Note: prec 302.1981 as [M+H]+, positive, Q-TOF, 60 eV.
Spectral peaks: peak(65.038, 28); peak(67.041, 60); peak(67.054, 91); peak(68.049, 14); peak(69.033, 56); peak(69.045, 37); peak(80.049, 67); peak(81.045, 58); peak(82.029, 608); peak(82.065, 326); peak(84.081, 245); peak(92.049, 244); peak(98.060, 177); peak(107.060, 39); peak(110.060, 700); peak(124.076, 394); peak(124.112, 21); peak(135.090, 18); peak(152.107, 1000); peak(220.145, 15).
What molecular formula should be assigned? C16H23N5O
What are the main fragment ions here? 152.107 C9H14NO+; 124.076 C7H10NO+; 110.060 C6H8NO+; 98.060 C5H8NO+; 92.049 C6H6N+; 84.081 C5H10N+; 82.065 C5H8N+; 82.029 C4H4NO+
Identity: 4-(2-methyl-1H-imidazol-1-yl)-1-[3-(1H-pyrazol-1-yl)piperidin-1-yl]butan-1-one
Top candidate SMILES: Cc1nccn1CCCC(=O)N1CCCC(n2cccn2)C1
